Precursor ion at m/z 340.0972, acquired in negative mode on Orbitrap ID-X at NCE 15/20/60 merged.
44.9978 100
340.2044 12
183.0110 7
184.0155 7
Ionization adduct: [M+HCOO]-. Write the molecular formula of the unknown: C13H17N3O3S. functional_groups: alcohol; aniline nitrogen; sulfonamide; benzene ring; pyrazole. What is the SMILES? CC(O)CN(c1ccccc1)S(=O)(=O)c1cnn(C)c1.
